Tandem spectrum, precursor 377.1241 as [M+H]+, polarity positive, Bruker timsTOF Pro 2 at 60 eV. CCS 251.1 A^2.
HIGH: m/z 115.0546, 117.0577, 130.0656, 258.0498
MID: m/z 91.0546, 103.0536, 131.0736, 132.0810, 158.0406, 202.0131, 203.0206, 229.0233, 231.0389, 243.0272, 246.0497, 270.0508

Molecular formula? C21H17FN4S. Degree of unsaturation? 15. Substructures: aniline nitrogen, benzene ring, pyridine, pyrrolidine, thiophene, pyrimidine, aryl fluoride. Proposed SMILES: Fc1ccc(-c2csc3ncnc(N4CCCC4c4cccnc4)c23)cc1.
